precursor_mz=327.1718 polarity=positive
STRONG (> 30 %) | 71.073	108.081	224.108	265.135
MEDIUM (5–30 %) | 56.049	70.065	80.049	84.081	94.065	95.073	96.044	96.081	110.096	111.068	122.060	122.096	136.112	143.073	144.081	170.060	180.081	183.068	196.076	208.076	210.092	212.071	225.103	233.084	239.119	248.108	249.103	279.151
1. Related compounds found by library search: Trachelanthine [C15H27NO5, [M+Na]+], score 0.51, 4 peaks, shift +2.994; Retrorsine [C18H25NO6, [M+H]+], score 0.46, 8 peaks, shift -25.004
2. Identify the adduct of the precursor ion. [M+H]+
3. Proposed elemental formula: C19H22N2O3
4. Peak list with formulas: 265.135 C17H17N2O+; 108.081 C7H10N+; 71.073 C4H9N+
5. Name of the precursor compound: Humantenmine
6. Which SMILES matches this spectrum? C1(CC)=NC2CC3(C(=O)N(OC)c4ccccc43)C3CC1C2CO3
7. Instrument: Orbitrap ID-X
8. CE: NCE 60%
